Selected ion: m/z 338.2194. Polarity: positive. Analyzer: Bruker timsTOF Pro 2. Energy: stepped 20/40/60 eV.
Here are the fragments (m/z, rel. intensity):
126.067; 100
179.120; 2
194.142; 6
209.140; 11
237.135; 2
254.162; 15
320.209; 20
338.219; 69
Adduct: [M+H]+
Formula: C16H27N5O3
Groups: amide; lactam
Smiles: O=c1n(C)nc(CN2CCCCC(NC(=O)C(C)(C)C)C2=O)n1C
